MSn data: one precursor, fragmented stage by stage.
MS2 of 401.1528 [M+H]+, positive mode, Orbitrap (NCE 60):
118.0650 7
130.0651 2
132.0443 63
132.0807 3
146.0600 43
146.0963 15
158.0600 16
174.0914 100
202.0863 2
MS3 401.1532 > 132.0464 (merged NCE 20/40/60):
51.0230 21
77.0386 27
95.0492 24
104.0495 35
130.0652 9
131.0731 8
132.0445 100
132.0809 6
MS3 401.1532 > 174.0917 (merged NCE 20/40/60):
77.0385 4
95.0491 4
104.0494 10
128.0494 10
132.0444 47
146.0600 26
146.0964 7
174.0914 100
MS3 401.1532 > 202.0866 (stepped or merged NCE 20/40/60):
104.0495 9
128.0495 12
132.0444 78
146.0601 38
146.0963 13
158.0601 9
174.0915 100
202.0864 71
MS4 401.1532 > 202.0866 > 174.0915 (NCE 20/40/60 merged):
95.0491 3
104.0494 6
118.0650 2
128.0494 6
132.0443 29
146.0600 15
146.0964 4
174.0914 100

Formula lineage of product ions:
C21H25N2O4S+ -(C10H13NO3S)-> C11H12NO+
C21H25N2O4S+ -(C9H13NO2S)-> C12H12NO2+ -(CO)-> C11H12NO+
- Deduce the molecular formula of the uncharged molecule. C21H24N2O4S
- Enter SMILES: CC(C)c1cccc(S(=O)(=O)NC(=O)CCC2Cc3ccccc3NC2=O)c1
